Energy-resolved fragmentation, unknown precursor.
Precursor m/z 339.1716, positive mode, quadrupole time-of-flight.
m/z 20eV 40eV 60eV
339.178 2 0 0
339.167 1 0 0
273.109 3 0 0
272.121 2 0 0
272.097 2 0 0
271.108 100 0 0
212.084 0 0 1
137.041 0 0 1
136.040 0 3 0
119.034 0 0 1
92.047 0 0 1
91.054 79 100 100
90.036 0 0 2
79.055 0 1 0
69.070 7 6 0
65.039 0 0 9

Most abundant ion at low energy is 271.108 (C15H15N2O3+); at high energy it is 91.054 (C7H7+).
Adduct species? [M+H]+. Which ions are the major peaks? 271.108 C15H15N2O3+, 91.054 C7H7+. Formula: C20H22N2O3. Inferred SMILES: Cc1nc(C(=O)N(Cc2ccccc2)C(C)C2CC2)ccc1C(=O)O.
